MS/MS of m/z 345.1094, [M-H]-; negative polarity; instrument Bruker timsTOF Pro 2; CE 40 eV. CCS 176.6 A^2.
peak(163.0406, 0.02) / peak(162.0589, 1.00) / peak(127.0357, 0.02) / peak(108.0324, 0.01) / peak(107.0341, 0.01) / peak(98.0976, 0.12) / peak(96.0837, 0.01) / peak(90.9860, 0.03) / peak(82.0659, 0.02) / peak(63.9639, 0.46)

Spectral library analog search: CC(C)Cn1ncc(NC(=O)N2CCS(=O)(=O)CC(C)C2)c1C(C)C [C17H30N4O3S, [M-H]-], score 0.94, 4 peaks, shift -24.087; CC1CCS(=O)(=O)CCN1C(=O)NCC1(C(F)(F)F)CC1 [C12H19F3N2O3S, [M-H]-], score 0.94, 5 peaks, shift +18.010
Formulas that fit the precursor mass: C16H24FO3PS (-0.3 ppm), C15H20F2N2O3S (+1.2 ppm), C11H24Cl2N4O4 (-2.3 ppm), C11H19F4N4O2P (-4.3 ppm), C13H28ClO4PS (+9.3 ppm); 88 CHNOPSFCl formulas within 10 ppm
Formula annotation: C15H20F2N2O3S
Note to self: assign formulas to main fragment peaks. 162.0589 C6H12NO2S-; 98.0976 C6H12N-; 63.9639 O2S-
Predicted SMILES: Cc1cc(F)c(CNC(=O)N2CCS(=O)(=O)CCC2C)c(F)c1
